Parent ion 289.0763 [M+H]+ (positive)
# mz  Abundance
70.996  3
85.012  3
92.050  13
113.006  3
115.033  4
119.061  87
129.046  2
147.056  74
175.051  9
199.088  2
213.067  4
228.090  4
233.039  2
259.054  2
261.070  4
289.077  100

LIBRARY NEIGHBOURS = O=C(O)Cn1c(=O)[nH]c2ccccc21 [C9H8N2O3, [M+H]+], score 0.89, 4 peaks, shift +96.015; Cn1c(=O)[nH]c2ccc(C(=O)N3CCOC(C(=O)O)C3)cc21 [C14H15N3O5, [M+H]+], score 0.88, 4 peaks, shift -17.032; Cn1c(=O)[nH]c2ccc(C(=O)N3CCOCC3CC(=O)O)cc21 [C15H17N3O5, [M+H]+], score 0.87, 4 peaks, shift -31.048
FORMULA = C13H12N4O2S
FRAGMENTS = 175.051 C9H7N2O2+; 147.056 C8H7N2O+; 119.061 C7H7N2+; 115.033 C4H7N2S+; 92.050 C6H6N+
GROUPS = amide; lactam; benzene ring
SMILES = CCc1nnsc1C(=O)N1CC(=O)Nc2ccccc21
INSTRUMENT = Bruker timsTOF Pro 2
COLLISION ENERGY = stepped 20/40/60 eV
CCS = 163.6
